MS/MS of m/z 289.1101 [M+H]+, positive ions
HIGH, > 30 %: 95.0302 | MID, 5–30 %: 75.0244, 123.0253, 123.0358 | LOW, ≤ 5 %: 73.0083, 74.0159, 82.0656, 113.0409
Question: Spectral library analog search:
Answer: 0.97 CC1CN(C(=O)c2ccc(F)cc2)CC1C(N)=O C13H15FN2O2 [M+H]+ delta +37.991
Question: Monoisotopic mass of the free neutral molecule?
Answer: 288.1023
Question: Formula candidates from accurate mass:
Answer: C6H15ClF2N8O (+1.0 ppm), C13H20O5S (-1.1 ppm), C8H21ClN4O3S (+1.9 ppm), C14H13FN4O2 (+2.0 ppm), C9H22ClN2O4P (+7.8 ppm); 37 CHNOPSFCl formulas within 10 ppm
Question: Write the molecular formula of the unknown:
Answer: C14H13FN4O2
Question: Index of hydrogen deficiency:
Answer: 10
Question: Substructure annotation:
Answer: amide, nitrile, benzene ring, aryl fluoride
Question: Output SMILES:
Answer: CCC(CC#N)NC(=O)c1noc(-c2ccc(F)cc2)n1
Question: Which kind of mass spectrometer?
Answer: Bruker timsTOF Pro 2
Question: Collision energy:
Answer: 60 eV
Question: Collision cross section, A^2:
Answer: 168.3
